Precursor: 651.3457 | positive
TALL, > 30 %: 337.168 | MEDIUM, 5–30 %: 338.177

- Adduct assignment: [2M+Na]+
- Monoisotopic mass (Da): 314.1794
- Which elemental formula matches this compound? C19H23FN2O
- Instrument: Bruker timsTOF Pro 2
- CE: 40 eV
- Collision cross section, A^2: 251.2
